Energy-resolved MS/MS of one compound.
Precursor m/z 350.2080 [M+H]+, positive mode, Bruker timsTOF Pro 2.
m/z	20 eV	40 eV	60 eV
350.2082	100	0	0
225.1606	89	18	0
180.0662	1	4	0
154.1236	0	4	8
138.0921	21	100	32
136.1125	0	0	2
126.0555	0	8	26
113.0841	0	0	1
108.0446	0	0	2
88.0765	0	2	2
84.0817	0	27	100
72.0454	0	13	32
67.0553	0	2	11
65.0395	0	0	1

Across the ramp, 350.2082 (C18H28N3O4+) is the base peak at the low end and 84.0817 (C5H10N+) at the high end.
1. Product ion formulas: 225.1606 C12H21N2O2+; 138.0921 C8H12NO+; 126.0555 C6H8NO2+; 84.0817 C5H10N+; 72.0454 C3H6NO+; 67.0553 C5H7+
2. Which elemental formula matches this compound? C18H27N3O4
3. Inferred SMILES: Cc1cc(O)cc(=O)n1CCC(=O)NC1CCCC1N1CCC(O)C1
